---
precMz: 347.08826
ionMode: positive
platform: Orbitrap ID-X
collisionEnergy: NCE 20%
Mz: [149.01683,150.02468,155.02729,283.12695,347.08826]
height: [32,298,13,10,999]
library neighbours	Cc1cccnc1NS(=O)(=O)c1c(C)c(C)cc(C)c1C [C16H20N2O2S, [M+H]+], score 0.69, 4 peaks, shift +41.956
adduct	[M+H]+
formula	C17H18N2O2S2
precursor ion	C17H19N2O2S2+
fragments	150.02468 C7H6N2S+, 149.01683 C7H5N2S+
smiles	c1c(C)c(C)c(S(=O)(=O)Nc2ccc3ncsc3c2)c(C)c1C
